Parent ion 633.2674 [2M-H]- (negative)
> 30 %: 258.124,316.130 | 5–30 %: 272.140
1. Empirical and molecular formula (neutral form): C16H19N3O4
2. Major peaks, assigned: 316.130 C16H18N3O4-; 272.140 C15H18N3O2-; 258.124 C14H16N3O2-
3. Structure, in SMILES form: c1c(NC(=O)c2cccc(OCC(=O)O)c2)nn(C(C)C)c1C
4. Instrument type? Bruker timsTOF Pro 2
5. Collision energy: 40 eV
6. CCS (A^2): 240.1
